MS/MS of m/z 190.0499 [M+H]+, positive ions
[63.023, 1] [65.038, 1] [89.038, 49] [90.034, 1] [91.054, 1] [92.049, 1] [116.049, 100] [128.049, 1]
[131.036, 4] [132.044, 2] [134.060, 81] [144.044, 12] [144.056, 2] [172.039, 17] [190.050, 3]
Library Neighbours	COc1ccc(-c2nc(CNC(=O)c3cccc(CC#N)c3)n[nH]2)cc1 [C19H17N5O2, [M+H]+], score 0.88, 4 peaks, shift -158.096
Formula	C10H7NO3
Fragments	172.039 C10H6NO2+; 144.044 C9H6NO+; 116.049 C8H6N+
Neutral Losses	H2O (water) to 172.039; CH2O2 (formic acid (or H2O + CO)) to 144.044
Smiles	O=C(O)c1ccc2cccnc2c1O
Instrument	Orbitrap ID-X
Collision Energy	NCE 60%
